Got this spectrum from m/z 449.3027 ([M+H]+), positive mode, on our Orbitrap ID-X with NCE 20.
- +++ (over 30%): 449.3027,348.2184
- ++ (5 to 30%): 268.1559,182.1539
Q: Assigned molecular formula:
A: C26H36N6O
Q: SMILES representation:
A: c12ccc(-c3ccnc(NC4CCC(NC5CCOCC5)CC4)n3)cc1c(C(C)C)n(C)n2
